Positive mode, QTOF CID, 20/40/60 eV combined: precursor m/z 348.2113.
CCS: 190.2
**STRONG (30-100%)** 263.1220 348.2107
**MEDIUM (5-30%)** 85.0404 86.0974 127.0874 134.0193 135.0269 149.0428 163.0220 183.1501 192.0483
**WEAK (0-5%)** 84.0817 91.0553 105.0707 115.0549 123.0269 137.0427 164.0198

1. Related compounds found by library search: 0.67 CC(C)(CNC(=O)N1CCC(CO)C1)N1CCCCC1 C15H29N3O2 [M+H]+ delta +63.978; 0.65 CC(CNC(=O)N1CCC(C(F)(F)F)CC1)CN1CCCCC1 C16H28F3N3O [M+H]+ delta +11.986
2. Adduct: [M+H]+
3. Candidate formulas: C19H29N3OS (+2.6 ppm), C9H27F2N9OS (+3.7 ppm), C16H25N7O2 (-8.5 ppm); 27 CHNOPSFCl formulas within 10 ppm
4. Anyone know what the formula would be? C19H29N3OS
5. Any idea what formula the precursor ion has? C19H30N3OS+
6. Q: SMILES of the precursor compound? CC(C)(CNC(=O)N1CC=C(c2cccs2)CC1)N1CCCCC1
